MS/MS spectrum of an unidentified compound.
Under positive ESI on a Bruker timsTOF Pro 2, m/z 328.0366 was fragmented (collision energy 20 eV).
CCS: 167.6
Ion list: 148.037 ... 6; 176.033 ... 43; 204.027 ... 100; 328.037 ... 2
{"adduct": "[M+H]+", "formula": "C13H8F3N3O2S", "smiles": "O=c1ccc(C(F)(F)F)cn1Cc1nc(-c2ccsc2)no1", "name": "1-{[3-(thiophen-3-yl)-1,2,4-oxadiazol-5-yl]methyl}-5-(trifluoromethyl)-1,2-dihydropyridin-2-one"}
